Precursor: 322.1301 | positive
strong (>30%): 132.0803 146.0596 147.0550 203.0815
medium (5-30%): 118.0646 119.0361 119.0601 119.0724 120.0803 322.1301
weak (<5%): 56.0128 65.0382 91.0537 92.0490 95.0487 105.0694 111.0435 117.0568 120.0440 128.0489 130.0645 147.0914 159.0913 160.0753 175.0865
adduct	[M+H]+
formula	C17H15N5O2
fragments	146.0596 C9H8NO+, 132.0803 C9H10N+, 120.0803 C8H10N+, 119.0724 C8H9N+, 118.0646 C8H8N+
smiles	c1cccc2c1N(C(=O)Cn1nnn(-c3ccccc3)c1=O)CC2
instrument	Orbitrap ID-X
collision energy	stepped or merged NCE 20/30/60
